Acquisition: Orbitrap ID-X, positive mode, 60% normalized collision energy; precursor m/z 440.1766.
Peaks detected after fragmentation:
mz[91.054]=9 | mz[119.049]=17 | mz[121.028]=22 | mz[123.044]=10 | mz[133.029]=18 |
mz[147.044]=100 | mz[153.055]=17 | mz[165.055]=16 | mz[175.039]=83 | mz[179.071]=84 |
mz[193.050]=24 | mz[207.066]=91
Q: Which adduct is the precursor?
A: [M+NH4]+
Q: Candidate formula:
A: C17H26O12
Q: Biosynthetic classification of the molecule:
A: Terpenoids / Monoterpenoids
Q: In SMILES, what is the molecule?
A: OC1(C)C(O)CC2(O)C(C(=O)OC)=COC(OC3OC(CO)C(O)C(O)C3O)C21
Q: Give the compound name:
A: Lamiide
Q: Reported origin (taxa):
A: Phyla dulcis, Phlomis linearis, Phlomis aurea, Penstemon strictus, among others
